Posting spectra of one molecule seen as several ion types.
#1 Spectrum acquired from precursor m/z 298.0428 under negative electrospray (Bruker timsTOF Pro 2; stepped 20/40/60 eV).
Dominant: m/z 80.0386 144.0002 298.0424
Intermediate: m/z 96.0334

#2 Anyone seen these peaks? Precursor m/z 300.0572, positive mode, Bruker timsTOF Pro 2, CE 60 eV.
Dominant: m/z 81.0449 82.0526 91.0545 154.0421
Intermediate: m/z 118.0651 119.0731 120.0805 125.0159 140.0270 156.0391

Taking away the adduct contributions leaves 299.0501 from 298.0428 as [M-H]-; 299.0499 from 300.0572 as [M+H]+.
1. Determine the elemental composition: C12H14ClN3O2S
2. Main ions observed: from the [M-H]- precursor, 80.0386 C4H4N2-
3. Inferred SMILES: Cc1ccc(N(C)S(=O)(=O)c2cn[nH]c2C)cc1Cl
4. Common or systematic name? N-(3-chloro-4-methylphenyl)-N,5-dimethyl-1H-pyrazole-4-sulfonamide
